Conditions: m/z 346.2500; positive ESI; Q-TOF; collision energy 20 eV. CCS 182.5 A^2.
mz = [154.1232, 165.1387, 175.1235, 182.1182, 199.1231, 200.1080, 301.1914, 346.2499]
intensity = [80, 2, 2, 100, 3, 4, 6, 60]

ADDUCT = [M+H]+
FORMULA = C20H31N3O2
NEUTRAL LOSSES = C2H7N (dimethylamine or ethylamine) to 301.1914
SMILES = Cc1cc(CN(C)C)cc(NC(=O)C2CCCN2C(=O)C(C)(C)C)c1
NAME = N-{3-[(dimethylamino)methyl]-5-methylphenyl}-1-(2,2-dimethylpropanoyl)pyrrolidine-2-carboxamide
